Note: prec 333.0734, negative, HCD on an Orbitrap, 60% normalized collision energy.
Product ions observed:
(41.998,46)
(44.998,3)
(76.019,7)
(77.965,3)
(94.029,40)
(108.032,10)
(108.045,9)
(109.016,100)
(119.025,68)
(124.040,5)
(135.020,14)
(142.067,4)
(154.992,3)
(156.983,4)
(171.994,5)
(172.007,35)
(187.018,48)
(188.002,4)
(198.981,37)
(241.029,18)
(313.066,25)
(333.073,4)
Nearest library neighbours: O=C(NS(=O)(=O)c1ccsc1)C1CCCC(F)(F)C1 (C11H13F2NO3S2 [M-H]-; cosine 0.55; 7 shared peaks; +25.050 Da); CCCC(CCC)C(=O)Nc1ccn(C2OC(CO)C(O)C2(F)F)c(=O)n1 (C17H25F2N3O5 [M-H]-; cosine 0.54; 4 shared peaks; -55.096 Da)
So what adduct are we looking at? [M-H]-
How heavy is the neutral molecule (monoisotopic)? 334.0799
Assigned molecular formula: C13H16F2N2O4S
SMILES: COc1ccc(S(=O)(=O)NC(=O)C2CCC(F)(F)CC2)cn1
